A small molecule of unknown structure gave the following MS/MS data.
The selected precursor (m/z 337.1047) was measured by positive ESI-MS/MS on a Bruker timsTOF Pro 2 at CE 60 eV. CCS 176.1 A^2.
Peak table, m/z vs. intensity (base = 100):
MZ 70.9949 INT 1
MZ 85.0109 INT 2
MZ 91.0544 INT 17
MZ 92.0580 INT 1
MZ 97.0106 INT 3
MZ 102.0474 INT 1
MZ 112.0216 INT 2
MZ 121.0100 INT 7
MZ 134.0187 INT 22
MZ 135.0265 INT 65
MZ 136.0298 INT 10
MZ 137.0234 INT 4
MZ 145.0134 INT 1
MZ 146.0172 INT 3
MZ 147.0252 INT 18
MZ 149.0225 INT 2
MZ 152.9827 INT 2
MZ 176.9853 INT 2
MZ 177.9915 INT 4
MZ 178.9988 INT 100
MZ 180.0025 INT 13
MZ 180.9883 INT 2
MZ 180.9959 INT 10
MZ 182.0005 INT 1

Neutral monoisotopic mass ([M+H]+): 337.1047 - 1.0073 = 336.0974 Da
Candidates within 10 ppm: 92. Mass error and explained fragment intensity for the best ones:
C10H17ClF4N4O2 -0.6 ppm, 74%
C8H13F5N6O3 +1.5 ppm, 85%
C16H20N2O2S2 +2.4 ppm, 93%
C12H16F3N4O2P +3.4 ppm, 96%
C13H19ClF2N4S -3.8 ppm, 90%
Coverage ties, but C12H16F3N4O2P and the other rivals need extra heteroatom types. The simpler C16H20N2O2S2 is right (+2.4 ppm; RDBE 8).
Interpreting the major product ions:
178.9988 C9H7S2+, loss of C7H14N2O2
177.9915 C9H6S2+, loss of C7H15N2O2
97.0106 C5H5S+, loss of C11H16N2O2S
Matched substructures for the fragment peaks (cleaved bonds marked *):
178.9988 *C(c1cccs1)c1cccs1
177.9915 *C(c1cccs1)c1cccs1
The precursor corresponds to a C16H20N2O2S2 species with structure c1(C(NC(=O)NCCC2CCCO2)c2cccs2)cccs1.
